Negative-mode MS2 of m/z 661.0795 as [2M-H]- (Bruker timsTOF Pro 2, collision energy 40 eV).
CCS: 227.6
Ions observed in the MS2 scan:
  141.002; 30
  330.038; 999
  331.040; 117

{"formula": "C12H11F2N3O4S", "fragments": "141.002 C6H5O2S-", "smiles": "O=C(O)c1ccc(S(=O)(=O)Nc2cnn(CC(F)F)c2)cc1", "name": "4-{[1-(2,2-difluoroethyl)-1H-pyrazol-4-yl]sulfamoyl}benzoic acid"}
